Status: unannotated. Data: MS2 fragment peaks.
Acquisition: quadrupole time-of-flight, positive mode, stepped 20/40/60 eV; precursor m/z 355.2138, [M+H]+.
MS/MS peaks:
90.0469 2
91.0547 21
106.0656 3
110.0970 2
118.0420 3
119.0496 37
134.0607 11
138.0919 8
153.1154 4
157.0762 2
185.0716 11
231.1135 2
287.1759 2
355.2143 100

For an [M+H]+ ion, the uncharged species has mass 355.2138 - 1.0073 = 354.2065 Da.
Considering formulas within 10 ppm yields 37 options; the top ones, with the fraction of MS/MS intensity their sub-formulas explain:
C20H26N4O2 +2.7 ppm, 100%
C15H27ClN8 +5.1 ppm, 87%
C13H23FN10O +7.0 ppm, 88%
C20H26N4O2 accounts for the largest share of fragment intensity and is selected (+2.7 ppm, RDBE 10).
Fragment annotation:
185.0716 C11H9N2O+, loss of C9H18N2O
138.0919 C8H12NO+, loss of C12H15N3O
134.0607 C8H8NO+, loss of C12H19N3O
119.0496 C8H7O+, loss of C12H20N4O
91.0547 C7H7+, loss of C13H20N4O2; benzyl/tropylium
Fragment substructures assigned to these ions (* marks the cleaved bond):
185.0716 *C(=O)c1cccc(Cn2ccnc2)c1
134.0607 *Cc1cccc(C(=O)N*)c1
119.0496 *Cc1cccc(C(*)=O)c1
91.0547 *Cc1cccc(*)c1
The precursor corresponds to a C20H26N4O2 species with structure CC(C)(C)C1NC(=O)CCC1NC(=O)c1cccc(Cn2ccnc2)c1.
